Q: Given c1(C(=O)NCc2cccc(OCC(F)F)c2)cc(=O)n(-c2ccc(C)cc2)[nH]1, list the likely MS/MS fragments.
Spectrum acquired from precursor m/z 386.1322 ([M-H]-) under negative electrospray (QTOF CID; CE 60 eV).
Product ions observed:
strong (over 30%): 130.066 131.062 [C8H7N2-] | medium (5 to 30%): 65.999 [C3NO-] 118.029 [C7H4NO-] 130.053 144.046 [C9H6NO-] 171.056 [C10H7N2O-] | weak (up to 5%): 120.045 [C7H6NO-] 129.058
